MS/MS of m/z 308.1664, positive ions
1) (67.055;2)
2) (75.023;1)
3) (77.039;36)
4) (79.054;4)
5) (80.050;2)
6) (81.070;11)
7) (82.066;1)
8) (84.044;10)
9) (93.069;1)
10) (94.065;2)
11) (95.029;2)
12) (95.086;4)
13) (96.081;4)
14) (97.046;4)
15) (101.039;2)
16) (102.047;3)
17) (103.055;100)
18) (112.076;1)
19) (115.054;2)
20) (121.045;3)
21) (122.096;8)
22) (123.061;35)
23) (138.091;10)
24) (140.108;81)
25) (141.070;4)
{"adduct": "[M+H]+", "neutral_mass": "307.1584", "candidate_formulas": "C17H22FNO3 (+2.4 ppm), C17H25NO2S (-4.8 ppm), C12H23ClFN5O (+5.2 ppm), C12H22F5NO2 (+6.7 ppm), C12H25N3O4S (+8.3 ppm); 21 CHNOPSFCl formulas within 10 ppm", "formula": "C17H22FNO3", "diagnostic_ions": "77.039 = phenyl", "smiles": "CC(C(=O)N1CCCCC1CCC(=O)O)c1cccc(F)c1", "instrument": "Bruker timsTOF Pro 2", "collision_energy": "60 eV", "ccs": "169.4"}
